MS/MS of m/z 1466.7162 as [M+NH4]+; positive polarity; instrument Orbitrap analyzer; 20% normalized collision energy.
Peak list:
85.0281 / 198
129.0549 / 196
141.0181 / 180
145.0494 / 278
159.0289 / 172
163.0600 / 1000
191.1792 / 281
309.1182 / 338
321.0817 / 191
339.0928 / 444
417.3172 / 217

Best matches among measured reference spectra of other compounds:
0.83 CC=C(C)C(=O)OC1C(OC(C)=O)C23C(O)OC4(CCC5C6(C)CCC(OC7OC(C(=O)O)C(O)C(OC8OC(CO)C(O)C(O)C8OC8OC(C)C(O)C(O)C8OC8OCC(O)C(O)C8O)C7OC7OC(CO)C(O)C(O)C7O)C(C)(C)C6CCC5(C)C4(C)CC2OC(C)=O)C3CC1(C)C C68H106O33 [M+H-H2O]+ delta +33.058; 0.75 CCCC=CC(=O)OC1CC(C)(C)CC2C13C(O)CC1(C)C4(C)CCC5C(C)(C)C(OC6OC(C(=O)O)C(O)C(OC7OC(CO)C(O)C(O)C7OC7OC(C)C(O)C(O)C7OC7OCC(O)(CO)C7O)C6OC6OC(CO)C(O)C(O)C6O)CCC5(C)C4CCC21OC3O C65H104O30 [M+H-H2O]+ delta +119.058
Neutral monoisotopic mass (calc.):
1448.6824
Formula:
C69H108O32
To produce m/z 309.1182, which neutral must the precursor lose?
C57H91NO23
Chemical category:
Lipids and lipid-like molecules > Prenol lipids > Terpene glycosides
What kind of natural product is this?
Terpenoids > Triterpenoids > Oleanane triterpenoids
Proposed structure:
CC=C(C)C(=O)OC1C(OC(=O)C(C)=CC)C23C(O)CC4(C)C5(C)CCC6C(C)(C)C(OC7OC(C(=O)O)C(O)C(OC8OC(CO)C(O)C(O)C8OC8OC(C)C(O)C(O)C8OC8OCC(O)C(O)C8O)C7OC7OC(CO)C(O)C(O)C7O)CCC6(C)C5CCC4(OC2O)C3CC1(C)C
Which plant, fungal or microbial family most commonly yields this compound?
Primulaceae
